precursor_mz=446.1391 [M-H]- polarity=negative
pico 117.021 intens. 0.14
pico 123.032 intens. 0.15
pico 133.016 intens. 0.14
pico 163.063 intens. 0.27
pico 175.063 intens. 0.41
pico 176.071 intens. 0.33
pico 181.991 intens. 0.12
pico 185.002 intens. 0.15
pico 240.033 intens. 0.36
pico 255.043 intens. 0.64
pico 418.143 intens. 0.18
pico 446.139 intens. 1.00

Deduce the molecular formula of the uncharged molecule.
C21H25N3O6S
Interpreted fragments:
255.043 C10H11N2O4S-; 240.033 C10H10NO4S-; 175.063 C10H9NO2-
RDBE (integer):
11
Which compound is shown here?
1-[(2-ETHYL-3-OXO-3,4-DIHYDRO-2H-1,4-BENZOXAZIN-6-YL)SULFONYL]-N-[(FURAN-2-YL)METHYL]PIPERIDINE-4-CARBOXAMIDE
Output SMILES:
CCC1Oc2ccc(S(=O)(=O)N3CCC(C(=O)NCc4ccco4)CC3)cc2NC1=O
Which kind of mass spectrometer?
Orbitrap ID-X
CE:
NCE 20/45/60 merged
